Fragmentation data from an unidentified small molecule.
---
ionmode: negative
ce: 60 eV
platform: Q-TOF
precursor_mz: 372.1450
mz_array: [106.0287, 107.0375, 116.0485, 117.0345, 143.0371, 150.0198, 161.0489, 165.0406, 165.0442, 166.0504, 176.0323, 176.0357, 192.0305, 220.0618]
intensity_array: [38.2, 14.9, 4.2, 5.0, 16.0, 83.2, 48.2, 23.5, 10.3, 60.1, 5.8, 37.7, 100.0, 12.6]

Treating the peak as [M-H]- leaves a neutral of 372.1450 + 1.0073 = 373.1523 Da.
Against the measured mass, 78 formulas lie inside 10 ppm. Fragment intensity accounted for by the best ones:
C20H23NO6 -0.7 ppm, 100%
C14H24N5O5P +2.1 ppm, 100%
C13H23N7O4S -2.5 ppm, 100%
C13H20FN7O5 +3.4 ppm, 100%
Tied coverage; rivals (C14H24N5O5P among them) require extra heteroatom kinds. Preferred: C20H23NO6, -0.7 ppm, RDBE 10.
Can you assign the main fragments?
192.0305 C9H6NO4-, loss of C11H16O2
176.0357 C9H6NO3-, loss of C11H16O3
166.0504 C8H8NO3-, loss of C12H14O3
161.0489 C9H7NO2-, loss of C11H15O4
106.0287 C6H4NO-, loss of C14H18O5
Which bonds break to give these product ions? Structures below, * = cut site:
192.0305 *Oc1ccc(C(=O)OC)cc1NC(*)=O
176.0357 *C(=O)Nc1cc(C(=O)OC)ccc1*
166.0504 *Nc1cc(C(=O)OC)ccc1O*
161.0489 *NC(=O)C1C2C=CC(C2)C1C(*)=O
The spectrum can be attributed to 3-{[5-(methoxycarbonyl)-2-(propan-2-yloxy)phenyl]carbamoyl}bicyclo[2.2.1]hept-5-ene-2-carboxylic acid, C20H23NO6, CC(C)Oc1ccc(C(=O)OC)cc1NC(=O)C1C2C=CC(C2)C1C(=O)O.
